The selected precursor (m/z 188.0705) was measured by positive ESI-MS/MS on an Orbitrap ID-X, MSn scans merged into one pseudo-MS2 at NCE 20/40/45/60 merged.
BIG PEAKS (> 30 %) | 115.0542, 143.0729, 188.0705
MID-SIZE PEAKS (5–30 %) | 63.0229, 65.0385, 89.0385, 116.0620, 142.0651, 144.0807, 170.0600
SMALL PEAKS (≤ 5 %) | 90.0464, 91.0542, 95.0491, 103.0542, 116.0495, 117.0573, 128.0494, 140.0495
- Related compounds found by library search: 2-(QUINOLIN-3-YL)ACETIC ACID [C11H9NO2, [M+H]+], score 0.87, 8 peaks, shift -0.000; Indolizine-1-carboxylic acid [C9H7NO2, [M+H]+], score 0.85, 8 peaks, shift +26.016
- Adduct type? [M+H]+
- Candidate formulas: C11H9NO2 (-0.6 ppm), C6H10ClN5 (+4.0 ppm)
- Predicted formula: C11H9NO2
- What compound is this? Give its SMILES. O=C(O)Cc1cncc2ccccc12
- Identify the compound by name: 2-(isoquinolin-4-yl)acetic acid
